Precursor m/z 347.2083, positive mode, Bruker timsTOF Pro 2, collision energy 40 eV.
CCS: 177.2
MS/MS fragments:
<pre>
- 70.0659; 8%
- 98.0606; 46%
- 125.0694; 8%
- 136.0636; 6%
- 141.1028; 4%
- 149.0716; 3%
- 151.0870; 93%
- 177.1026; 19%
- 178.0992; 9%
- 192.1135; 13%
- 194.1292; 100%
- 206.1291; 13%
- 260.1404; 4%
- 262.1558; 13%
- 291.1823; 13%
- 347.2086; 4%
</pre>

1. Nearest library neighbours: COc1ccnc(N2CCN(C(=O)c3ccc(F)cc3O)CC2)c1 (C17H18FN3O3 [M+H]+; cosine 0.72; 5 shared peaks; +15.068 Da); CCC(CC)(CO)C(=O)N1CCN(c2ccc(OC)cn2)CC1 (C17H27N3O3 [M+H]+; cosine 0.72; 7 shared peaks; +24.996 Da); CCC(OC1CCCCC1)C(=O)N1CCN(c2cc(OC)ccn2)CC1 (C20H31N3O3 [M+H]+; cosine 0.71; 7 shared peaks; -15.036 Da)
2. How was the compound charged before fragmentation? [M+H]+
3. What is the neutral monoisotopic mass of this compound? 346.2005
4. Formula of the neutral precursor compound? C18H26N4O3
5. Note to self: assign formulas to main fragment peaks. 291.1823 C15H23N4O2+; 194.1292 C10H16N3O+; 177.1026 C10H13N2O+; 151.0870 C8H11N2O+; 98.0606 C5H8NO+
6. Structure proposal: CCC(=O)N1CCC(C(=O)N2CCN(c3ccc(OC)cn3)CC2)C1
